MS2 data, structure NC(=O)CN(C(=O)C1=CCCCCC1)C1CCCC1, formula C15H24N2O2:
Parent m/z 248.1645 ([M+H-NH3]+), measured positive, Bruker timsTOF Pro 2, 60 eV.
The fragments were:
# strong [>30%]
67.055 [C5H7+] 93.070 [C7H9+] 95.086 [C7H11+]
# medium [5-30%]
65.039 [C5H5+] 77.039 [C6H5+] 79.054 [C6H7+] 80.063 [C6H8+] 91.055 [C7H7+]
# weak [<5%]
69.069 [C5H9+] 135.117
